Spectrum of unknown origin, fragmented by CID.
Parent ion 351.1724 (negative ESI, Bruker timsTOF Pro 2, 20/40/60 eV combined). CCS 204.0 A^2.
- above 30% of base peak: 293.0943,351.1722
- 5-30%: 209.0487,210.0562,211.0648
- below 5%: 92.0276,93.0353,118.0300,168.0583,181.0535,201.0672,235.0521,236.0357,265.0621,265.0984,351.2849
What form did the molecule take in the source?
[M-H]-
Precursor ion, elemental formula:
C21H23N2O3-
How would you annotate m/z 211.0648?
C13H9NO2-
Precursor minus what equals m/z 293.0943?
C4H10
Assigned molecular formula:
C21H24N2O3
SMILES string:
CC(C)COc1ccc(C(=O)Nc2cccc(C(=O)NC3CC3)c2)cc1
Name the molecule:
N-[3-(cyclopropylcarbamoyl)phenyl]-4-(2-methylpropoxy)benzamide
